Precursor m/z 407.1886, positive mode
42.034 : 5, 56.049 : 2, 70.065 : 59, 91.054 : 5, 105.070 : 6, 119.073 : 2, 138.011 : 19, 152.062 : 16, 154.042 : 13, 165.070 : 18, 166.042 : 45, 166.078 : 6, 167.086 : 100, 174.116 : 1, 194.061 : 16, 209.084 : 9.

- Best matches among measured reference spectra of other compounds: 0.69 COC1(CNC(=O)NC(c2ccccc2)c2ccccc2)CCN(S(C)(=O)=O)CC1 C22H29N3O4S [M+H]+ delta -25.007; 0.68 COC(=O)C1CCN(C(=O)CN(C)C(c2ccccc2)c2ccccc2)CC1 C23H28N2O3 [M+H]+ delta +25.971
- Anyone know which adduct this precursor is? [M+H]+
- Neutral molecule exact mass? 406.1812
- Which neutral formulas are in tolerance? C25H27ClN2O (+0.3 ppm), C23H32ClO2P (-3.7 ppm), C12H32Cl2N8OS (+4.0 ppm), C17H31ClF4N2S (-4.8 ppm); 63 CHNOPSFCl formulas within 5 ppm
- What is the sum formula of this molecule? C25H27ClN2O
- What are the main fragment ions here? 167.086 C13H11+, 166.042 C9H9ClN+, 165.070 C13H9+, 138.011 C7H5ClN+, 70.065 C4H8N+
- Which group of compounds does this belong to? Benzenoids > Benzene and substituted derivatives > Diphenylmethanes
- Tentative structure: OC(CN1CCN(c2cccc(Cl)c2)CC1)C(c1ccccc1)c1ccccc1
- Instrument: Orbitrap ID-X
- CE: 60% (normalized)
